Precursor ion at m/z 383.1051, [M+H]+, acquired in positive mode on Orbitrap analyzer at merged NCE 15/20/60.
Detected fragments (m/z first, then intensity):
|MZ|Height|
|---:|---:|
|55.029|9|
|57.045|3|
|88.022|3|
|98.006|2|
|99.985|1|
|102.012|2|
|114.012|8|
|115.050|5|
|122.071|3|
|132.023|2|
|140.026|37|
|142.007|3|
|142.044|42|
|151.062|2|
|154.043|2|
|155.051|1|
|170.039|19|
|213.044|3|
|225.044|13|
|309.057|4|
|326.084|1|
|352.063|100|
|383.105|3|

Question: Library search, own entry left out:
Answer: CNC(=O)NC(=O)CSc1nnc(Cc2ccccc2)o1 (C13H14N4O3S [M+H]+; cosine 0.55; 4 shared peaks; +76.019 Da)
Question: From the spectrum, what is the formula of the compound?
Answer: C15H19ClN6O2S
Question: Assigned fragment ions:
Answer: 352.063 C14H15ClN5O2S+; 225.044 C8H9N4O2S+; 170.039 C6H8N3OS+; 142.044 C5H8N3S+; 140.026 C7H7ClN+
Question: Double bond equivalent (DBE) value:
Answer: 9
Question: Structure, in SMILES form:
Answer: CCn1c(CNc2cccc(Cl)c2)nnc1SCC(=O)NC(=O)NC
